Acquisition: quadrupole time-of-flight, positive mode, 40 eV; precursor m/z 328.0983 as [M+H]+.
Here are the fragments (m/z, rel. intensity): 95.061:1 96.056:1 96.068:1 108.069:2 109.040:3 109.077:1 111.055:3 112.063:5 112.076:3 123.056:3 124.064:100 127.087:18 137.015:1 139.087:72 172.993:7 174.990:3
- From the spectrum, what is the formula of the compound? C15H19Cl2N3O
- Give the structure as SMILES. COc1c(CNC(C)c2ccc(Cl)c(Cl)c2)c(C)nn1C
